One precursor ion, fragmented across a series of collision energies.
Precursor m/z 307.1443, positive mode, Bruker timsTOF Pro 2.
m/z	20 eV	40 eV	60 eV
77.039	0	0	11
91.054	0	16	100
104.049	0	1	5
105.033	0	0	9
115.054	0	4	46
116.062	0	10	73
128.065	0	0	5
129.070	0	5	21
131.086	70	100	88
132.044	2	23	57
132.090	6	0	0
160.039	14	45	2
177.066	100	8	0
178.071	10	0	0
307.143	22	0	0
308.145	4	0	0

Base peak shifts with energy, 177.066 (C9H9N2O2+) first, then 91.054 (C7H7+) at the top of the ramp.
Adduct: [M+H]+
Formula: C19H18N2O2
Smiles: C1(=O)NCc2c1cccc2C(=O)NC1CCc2cc(C)ccc21
